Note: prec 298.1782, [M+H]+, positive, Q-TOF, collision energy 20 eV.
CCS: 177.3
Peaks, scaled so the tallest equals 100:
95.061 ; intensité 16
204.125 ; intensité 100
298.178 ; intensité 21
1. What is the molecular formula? C15H19N7
2. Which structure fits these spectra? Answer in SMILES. Cc1n[nH]cc1CN1CCC(Nc2ccc3nccn3n2)C1
3. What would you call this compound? N-{imidazo[1,2-b]pyridazin-6-yl}-1-[(3-methyl-1H-pyrazol-4-yl)methyl]pyrrolidin-3-amine
